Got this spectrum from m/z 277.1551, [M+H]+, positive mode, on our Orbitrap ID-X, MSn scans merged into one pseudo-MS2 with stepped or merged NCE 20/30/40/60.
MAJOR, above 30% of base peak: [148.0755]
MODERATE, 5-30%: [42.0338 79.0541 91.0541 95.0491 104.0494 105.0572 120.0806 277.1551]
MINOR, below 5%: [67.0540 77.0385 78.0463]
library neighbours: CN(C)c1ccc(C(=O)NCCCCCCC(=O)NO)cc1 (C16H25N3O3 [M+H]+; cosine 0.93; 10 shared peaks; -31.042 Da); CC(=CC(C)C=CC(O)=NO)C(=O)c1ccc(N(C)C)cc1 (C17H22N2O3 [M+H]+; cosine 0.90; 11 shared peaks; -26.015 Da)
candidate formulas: C15H20N2O3 (+1.6 ppm), C13H22F2N2S (+2.3 ppm), C12H21FN2O4 (-2.6 ppm), C13H25O4P (-4.4 ppm); 6 CHNOPSFCl formulas within 5 ppm
formula: C15H20N2O3
smiles: CN(C)c1ccc(C(=O)N2CCC(C(=O)O)CC2)cc1
